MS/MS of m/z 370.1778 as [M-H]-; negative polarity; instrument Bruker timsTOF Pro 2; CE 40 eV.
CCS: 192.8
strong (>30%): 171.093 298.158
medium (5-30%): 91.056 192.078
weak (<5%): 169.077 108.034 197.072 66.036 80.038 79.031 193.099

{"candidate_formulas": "C13H31ClN5O3P (-0.6 ppm), C20H25N3O4 (+1.5 ppm), C17H29ClF3NO2 (+3.2 ppm), C15H25F4N3O3 (+5.0 ppm), C21H26FN3S (+5.2 ppm); 60 CHNOPSFCl formulas within 10 ppm", "formula": "C20H25N3O4", "fragments": "298.158 C17H20N3O2-; 192.078 C9H10N3O2-; 171.093 C11H11N2-; 169.077 C11H9N2-; 91.056 C7H7-", "smiles": "Cc1c(C(=O)N(CCC(=O)O)C2CCOCC2)cnn1Cc1ccccc1", "name": "3-[1-(1-benzyl-5-methyl-1H-pyrazol-4-yl)-N-(oxan-4-yl)formamido]propanoic acid"}
